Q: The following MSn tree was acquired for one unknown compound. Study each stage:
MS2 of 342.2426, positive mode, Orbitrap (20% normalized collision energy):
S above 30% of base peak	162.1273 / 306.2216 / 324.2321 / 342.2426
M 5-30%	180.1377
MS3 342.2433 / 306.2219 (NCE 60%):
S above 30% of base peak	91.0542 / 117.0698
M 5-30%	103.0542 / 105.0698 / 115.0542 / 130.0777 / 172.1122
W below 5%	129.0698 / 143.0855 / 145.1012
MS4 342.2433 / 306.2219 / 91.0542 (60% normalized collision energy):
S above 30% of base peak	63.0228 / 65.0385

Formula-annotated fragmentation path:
C22H32NO2+, minus H4O2 gives C22H28N+, minus C15H21N gives C7H7+
Q: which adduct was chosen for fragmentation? [M+H]+
So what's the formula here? C22H31NO2
Output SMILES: CCCC(NC(CCC)C(O)c1ccccc1)C(O)c1ccccc1
